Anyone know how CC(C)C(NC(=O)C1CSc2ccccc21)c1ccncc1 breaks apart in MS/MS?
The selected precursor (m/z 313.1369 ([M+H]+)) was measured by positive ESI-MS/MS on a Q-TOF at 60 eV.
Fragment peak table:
(80.0504,35%),(91.0552,20%),(92.0514,8%),(93.0582,59%),(107.0611,100%),(135.0270,32%),(161.0060,8%).
CCS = 173.5
